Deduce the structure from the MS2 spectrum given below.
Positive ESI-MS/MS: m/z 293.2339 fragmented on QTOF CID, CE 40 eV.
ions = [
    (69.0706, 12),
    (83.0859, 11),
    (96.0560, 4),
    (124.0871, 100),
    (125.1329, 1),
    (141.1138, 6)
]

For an [M+H]+ ion, the uncharged species has mass 293.2339 - 1.0073 = 292.2266 Da.
10 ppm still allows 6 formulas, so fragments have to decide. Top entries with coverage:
C16H28N4O +1.1 ppm, 100%
C14H33N2O2P -4.6 ppm, 100%
C9H25FN10 +6.3 ppm, 23%
Tie-break: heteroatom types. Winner C16H28N4O (+1.1 ppm, RDBE 5); runner-up C14H33N2O2P needs more element kinds.
Fragment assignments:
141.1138 C6H13N4+, loss of C10H16O
124.0871 C6H10N3+, loss of C10H19NO
96.0560 C4H6N3+, loss of C12H23NO
83.0859 C6H11+, loss of C10H18N4O
69.0706 C5H9+, loss of C11H20N4O
Bond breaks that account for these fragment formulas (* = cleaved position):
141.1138 *NCCCc1n[nH]c(C)n1
124.0871 *CCCc1n[nH]c(C)n1
96.0560 *Cc1n[nH]c(C)n1
Structure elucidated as N(CCCc1n[nH]c(C)n1)C(=O)C1CCC(C(C)C)CC1; its formula is C16H28N4O.
Without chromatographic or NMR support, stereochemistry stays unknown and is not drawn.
